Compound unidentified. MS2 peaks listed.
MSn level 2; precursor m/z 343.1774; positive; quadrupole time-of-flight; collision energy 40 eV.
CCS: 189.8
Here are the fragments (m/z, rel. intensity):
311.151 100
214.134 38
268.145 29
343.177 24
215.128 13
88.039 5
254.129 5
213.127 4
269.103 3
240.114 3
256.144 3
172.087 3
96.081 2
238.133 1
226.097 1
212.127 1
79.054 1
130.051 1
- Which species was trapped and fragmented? [M+H]+
- Which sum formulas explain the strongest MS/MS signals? 311.151 C17H19N4O2+; 269.103 C14H13N4O2+; 268.145 C16H18N3O+; 254.129 C15H16N3O+; 240.114 C14H14N3O+; 215.128 C12H15N4+; 214.134 C13H16N3+; 88.039 C3H6NO2+
- Losses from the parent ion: CH4O (methanol) to 311.151
- Best-fit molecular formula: C18H22N4O3
- Annotated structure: COC(=O)NCCC(=O)Nc1ccc(-c2ncc3n2CCCC3)cc1
